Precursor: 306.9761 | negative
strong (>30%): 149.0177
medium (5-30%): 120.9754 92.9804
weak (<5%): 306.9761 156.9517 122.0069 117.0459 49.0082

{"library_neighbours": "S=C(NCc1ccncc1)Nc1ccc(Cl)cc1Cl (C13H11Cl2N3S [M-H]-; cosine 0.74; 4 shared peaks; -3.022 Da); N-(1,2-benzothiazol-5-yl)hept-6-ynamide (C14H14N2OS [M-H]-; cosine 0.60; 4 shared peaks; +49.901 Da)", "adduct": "[M-H]-", "neutral_mass": "307.9845", "formula": "C13H9ClN2OS2", "precursor_ion": "C13H8ClN2OS2-", "fragments": "149.0177 C7H5N2S-; 120.9754 C6HOS-; 92.9804 C5HS-", "groups": "amide; benzene ring; thiophene; thiazole; aryl chloride", "smiles": "O=C(Cc1ccc(Cl)s1)Nc1nc2ccccc2s1", "instrument": "Orbitrap ID-X, MSn scans merged into one pseudo-MS2", "collision_energy": "stepped or merged NCE 20/30/40/60"}
